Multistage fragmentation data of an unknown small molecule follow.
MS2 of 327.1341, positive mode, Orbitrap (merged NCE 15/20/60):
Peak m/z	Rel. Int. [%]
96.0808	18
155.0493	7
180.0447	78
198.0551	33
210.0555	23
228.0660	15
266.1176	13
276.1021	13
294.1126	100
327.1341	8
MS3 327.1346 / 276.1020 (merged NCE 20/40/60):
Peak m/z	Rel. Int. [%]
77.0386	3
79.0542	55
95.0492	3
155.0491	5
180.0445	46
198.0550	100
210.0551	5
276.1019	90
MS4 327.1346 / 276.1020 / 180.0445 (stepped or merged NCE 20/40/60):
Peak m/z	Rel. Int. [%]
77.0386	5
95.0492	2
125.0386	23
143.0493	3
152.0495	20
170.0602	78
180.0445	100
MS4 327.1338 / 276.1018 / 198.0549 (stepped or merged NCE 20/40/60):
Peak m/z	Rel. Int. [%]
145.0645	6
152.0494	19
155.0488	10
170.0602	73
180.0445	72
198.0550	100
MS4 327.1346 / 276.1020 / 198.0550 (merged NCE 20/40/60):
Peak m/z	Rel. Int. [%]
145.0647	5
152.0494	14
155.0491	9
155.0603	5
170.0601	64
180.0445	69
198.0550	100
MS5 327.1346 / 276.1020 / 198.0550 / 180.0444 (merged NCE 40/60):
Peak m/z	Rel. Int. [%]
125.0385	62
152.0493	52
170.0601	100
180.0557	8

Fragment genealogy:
C18H19N2O4+, minus H5NO2 gives C18H14NO2+, minus C6H8O gives C12H6NO+
C18H19N2O4+, minus H5NO2 gives C18H14NO2+, minus C6H6 gives C12H8NO2+, minus H2O gives C12H6NO+
ADDUCT: [M+H]+
FORMULA: C18H18N2O4
CLASS: Organoheterocyclic compounds > Isoquinolines and derivatives > Isoquinolones and derivatives
NAME: scriptaid
SMILES: O=C(CCCCCN1C(=O)c2cccc3cccc(c23)C1=O)NO
